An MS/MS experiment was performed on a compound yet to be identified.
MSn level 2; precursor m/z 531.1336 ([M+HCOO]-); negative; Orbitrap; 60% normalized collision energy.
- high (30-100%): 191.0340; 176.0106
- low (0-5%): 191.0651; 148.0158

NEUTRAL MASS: 486.1373
PRECURSOR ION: C22H27O15-
FRAGMENTS: 191.0340 C10H7O4-; 176.0106 C9H4O4-
FORMULA: C21H26O13
RDBE: 9
CLASS: Phenylpropanoids and polyketides > Coumarins and derivatives
NP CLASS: Shikimates and Phenylpropanoids > Coumarins > Simple coumarins
GROUPS: alcohol, methoxy, glycoside, benzene ring
NAME: Fabiatrin
SMILES: COc1cc2ccc(=O)oc2cc1OC1OC(COC2OCC(O)C(O)C2O)C(O)C(O)C1O
